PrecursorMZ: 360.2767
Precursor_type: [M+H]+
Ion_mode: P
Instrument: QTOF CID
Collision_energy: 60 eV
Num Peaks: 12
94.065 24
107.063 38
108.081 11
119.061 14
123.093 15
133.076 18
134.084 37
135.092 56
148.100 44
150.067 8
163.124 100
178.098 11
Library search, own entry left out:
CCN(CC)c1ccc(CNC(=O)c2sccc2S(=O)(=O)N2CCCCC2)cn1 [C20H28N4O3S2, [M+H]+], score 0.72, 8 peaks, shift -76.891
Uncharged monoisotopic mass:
359.2685
Possible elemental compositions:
C17H34FN5O2 (-0.6 ppm), C20H33N5O (+2.5 ppm), C15H33F4N5 (+6.2 ppm), C17H37N5OS (-6.8 ppm); 8 CHNOPSFCl formulas within 10 ppm
Formula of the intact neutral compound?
C20H33N5O
Exercise: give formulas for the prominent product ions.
163.124 C10H15N2+; 148.100 C9H12N2+; 135.092 C8H11N2+
Compound:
1-[1-(cyclopropylmethyl)piperidin-4-yl]-3-{[6-(diethylamino)pyridin-3-yl]methyl}urea
Candidate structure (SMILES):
CCN(CC)c1ccc(CNC(=O)NC2CCN(CC3CC3)CC2)cn1
